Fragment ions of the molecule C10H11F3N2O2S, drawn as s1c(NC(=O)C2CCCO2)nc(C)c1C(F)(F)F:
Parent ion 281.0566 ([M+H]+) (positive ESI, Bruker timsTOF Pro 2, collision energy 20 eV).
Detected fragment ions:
big peaks (30-100%) at m/z 183.020 281.057.
mid-size peaks (5-30%) at m/z 71.049 185.016.
